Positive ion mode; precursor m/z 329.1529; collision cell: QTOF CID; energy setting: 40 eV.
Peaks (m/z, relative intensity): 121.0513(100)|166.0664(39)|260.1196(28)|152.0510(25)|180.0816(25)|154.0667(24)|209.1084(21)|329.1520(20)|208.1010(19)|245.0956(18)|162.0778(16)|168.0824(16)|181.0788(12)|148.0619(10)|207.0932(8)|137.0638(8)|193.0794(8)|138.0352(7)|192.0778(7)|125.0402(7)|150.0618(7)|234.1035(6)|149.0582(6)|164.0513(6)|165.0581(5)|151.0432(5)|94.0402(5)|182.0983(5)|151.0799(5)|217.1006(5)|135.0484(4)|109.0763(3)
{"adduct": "[M+H]+", "formula": "C16H17FN6O", "name": "1-(4-fluoro-3-methoxyphenyl)-4-{[1,2,4]triazolo[4,3-b]pyridazin-6-yl}piperazine", "smiles": "COc1cc(N2CCN(c3ccc4nncn4n3)CC2)ccc1F"}
